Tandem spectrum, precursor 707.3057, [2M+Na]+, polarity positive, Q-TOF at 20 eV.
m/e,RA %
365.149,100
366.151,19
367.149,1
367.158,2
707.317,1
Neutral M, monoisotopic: 342.1580. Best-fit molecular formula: C19H22N2O4.
